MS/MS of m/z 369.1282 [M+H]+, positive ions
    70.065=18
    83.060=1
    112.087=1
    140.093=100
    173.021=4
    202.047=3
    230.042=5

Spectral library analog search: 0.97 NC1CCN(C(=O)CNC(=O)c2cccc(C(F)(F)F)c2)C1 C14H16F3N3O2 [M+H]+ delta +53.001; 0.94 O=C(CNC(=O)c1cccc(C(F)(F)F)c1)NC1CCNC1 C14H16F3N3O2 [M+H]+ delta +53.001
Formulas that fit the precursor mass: C15H15F3N6O2 (+0.2 ppm), C18H25O4PS (-0.5 ppm), C18H17FN6S (-2.8 ppm), C12H25ClN6OS2 (-2.9 ppm); 57 CHNOPSFCl formulas within 5 ppm
Molecular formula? C15H15F3N6O2
Can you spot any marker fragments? 70.065 = pyrrolinium (proline/pyrrolidine immonium)
Contained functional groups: amide, benzene ring, pyrrolidine, trifluoromethyl
Structure, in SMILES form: O=C(NCC(=O)N1CCCC1c1nn[nH]n1)c1ccc(C(F)(F)F)cc1
Instrument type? Orbitrap ID-X
Energy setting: NCE 20%
